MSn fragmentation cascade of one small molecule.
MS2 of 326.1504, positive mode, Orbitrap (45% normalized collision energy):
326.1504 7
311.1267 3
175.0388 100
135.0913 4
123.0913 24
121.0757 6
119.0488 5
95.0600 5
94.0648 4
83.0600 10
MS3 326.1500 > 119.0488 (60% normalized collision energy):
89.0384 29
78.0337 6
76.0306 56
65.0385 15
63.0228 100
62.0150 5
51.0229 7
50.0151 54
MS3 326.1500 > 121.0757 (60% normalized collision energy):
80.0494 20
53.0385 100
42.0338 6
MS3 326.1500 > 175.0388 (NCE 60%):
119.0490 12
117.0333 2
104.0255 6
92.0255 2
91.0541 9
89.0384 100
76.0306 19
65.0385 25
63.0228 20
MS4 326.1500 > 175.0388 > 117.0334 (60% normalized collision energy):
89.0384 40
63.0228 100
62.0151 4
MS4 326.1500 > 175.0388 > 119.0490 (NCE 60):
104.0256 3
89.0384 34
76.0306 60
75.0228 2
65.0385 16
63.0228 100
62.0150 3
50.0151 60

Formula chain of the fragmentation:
C18H20N3O3+ -(C10H13N3O2)-> C8H7O+
C18H20N3O3+ -(C11H11NO3)-> C7H9N2+
C18H20N3O3+ -(C8H13N3)-> C10H7O3+ -(C2H2O2)-> C8H5O+
C18H20N3O3+ -(C8H13N3)-> C10H7O3+ -(C2O2)-> C8H7O+
Q: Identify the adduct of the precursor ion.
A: [M+H]+
Q: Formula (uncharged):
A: C18H19N3O3
Q: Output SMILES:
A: COc1cccc2cc(C(=O)N3CC(Cn4ccnc4C)C3)oc12
